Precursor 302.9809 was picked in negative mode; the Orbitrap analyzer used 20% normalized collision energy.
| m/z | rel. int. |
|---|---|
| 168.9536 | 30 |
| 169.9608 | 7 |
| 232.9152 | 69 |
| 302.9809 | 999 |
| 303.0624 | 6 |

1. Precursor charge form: [M-H]-
2. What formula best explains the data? C10H13BrN2O2S
3. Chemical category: Benzene and substituted derivatives / Sulfanilides
4. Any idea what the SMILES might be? O=S(=O)(Nc1ccc(Br)cc1)N1CCCC1
